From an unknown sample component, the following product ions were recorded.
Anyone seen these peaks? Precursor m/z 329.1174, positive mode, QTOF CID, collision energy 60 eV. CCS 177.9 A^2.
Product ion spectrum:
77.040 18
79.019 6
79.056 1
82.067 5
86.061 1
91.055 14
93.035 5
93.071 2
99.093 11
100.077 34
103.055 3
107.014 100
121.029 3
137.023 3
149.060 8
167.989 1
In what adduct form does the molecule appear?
[M+H]+
What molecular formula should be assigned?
C14H20N2O5S
Output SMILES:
c1cc(S(=O)(=O)NCCCC(=O)NC)cc2c1OCCCO2
Q: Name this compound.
4-(3,4-dihydro-2H-1,5-benzodioxepine-7-sulfonamido)-N-methylbutanamide
